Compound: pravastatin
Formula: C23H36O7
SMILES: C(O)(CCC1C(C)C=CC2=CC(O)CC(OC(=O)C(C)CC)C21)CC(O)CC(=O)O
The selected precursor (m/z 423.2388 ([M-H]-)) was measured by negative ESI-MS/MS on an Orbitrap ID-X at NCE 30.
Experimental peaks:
s [> 30 %]	59.0134 [C2H3O2-] 85.0291 [C4H5O2-] 101.0604 [C5H9O2-]
m [5–30 %]	143.0865 [C11H11-] 303.1591 [C18H23O4-] 321.1693 [C18H25O5-]
w [≤ 5 %]	141.0704 [C11H9-] 199.1126 [C14H15O-]
